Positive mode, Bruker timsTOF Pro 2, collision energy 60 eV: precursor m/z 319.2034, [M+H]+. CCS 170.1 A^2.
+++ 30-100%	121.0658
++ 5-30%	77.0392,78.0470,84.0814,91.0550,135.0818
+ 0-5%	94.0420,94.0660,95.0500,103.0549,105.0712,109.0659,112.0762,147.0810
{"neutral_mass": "318.1943", "precursor_ion": "C18H27N2O3+", "fragments": "135.0818 C9H11O+; 121.0658 C8H9O+; 112.0762 C6H10NO+; 105.0712 C8H9+; 91.0550 C7H7+; 84.0814 C5H10N+; 78.0470 C6H6+; 77.0392 C6H5+", "diagnostic_ions": "77.0392 = phenyl", "formula": "C18H26N2O3", "rdbe": "7", "groups": "amide; lactam; methoxy; benzene ring", "smiles": "COc1ccc(C(C)(C)CNC(=O)C2CCCCC(=O)N2)cc1", "name": "N-[2-(4-methoxyphenyl)-2-methylpropyl]-7-oxoazepane-2-carboxamide"}
